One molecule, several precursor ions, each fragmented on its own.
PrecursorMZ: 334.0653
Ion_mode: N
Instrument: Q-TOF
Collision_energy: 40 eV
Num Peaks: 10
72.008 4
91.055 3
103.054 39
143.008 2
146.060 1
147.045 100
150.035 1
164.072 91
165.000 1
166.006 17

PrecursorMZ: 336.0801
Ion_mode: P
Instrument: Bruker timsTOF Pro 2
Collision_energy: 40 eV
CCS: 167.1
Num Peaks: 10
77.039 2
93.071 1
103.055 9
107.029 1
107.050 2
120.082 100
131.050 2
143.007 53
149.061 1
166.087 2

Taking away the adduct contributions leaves 335.0726 from 334.0653 as [M-H]-; 335.0728 from 336.0801 as [M+H]+.
formula	C17H15ClFNO3
fragments	from the [M-H]- precursor, 166.006 C8H5ClNO-, 164.072 C9H10NO2-, 147.045 C9H7O2-, 103.054 C8H7-, 72.008 C2H2NO2-
smiles	O=C(Cc1c(F)cccc1Cl)NC(Cc1ccccc1)C(=O)O
name	(2R)-2-[2-(2-chloro-6-fluorophenyl)acetamido]-3-phenylpropanoic acid
